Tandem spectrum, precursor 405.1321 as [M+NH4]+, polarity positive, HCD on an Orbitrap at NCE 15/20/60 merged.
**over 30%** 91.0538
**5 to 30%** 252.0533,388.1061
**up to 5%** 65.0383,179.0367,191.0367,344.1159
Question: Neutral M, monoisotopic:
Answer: 387.0986
Question: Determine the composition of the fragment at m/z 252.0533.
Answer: C11H11ClN3O2+
Question: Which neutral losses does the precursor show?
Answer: H3N (ammonia from the adduct) to 388.1061
Question: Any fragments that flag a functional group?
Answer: 91.0538 = benzyl/tropylium
Question: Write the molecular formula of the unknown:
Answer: C19H18ClN3O4
Question: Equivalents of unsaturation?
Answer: 12
Question: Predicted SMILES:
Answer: C(=O)(OCc1ccccc1)N1CCC2(CC1)OC(=O)Nc1nc(Cl)ccc12
